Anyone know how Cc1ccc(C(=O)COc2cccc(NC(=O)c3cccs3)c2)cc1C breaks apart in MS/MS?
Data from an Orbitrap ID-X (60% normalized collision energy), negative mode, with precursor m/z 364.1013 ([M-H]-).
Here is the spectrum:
[82.995, 100] (C4H3S-)
[134.024, 62] (C7H4NO2-)
[216.012, 31] (C11H6NO2S-)
[41.998, 13] (CNO-)
[184.040, 9]
[292.008, 6]
[56.980, 5]
[133.065, 3] (C9H9O-)
[174.014, 2]
[188.017, 2] (C10H6NOS-)
